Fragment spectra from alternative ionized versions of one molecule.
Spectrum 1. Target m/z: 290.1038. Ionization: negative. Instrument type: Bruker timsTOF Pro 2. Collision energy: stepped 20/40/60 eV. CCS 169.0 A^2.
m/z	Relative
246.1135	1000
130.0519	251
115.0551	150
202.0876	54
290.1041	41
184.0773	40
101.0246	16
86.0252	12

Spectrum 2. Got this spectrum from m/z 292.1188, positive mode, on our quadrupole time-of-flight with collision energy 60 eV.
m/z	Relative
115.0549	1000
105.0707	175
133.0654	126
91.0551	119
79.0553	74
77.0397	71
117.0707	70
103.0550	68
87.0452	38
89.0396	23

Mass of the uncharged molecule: 291.1111 from 290.1038 as [M-H]-; 291.1115 from 292.1188 as [M+H]+.
1. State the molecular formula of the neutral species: C15H17NO5
2. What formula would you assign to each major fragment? from the [M-H]- precursor, 246.1135 C14H16NO3-; 202.0876 C12H12NO2-; 184.0773 C12H10NO-; 130.0519 C5H8NO3-; 115.0551 C9H7-
3. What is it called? 3-(1,4-dioxane-2-amido)-2,3-dihydro-1H-indene-1-carboxylic acid
4. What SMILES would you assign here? O=C(NC1CC(C(=O)O)c2ccccc21)C1COCCO1
